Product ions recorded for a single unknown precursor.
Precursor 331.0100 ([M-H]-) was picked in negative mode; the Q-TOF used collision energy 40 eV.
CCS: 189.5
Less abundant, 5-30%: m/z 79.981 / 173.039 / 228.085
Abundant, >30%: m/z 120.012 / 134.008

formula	C11H13ClN4O2S2
groups	sulfonamide, thiophene, aryl chloride
smiles	O=S(=O)(NCc1cn(Cc2ccc(Cl)s2)nn1)C1CC1
name	N-({1-[(5-chlorothiophen-2-yl)methyl]-1H-1,2,3-triazol-4-yl}methyl)cyclopropanesulfonamide
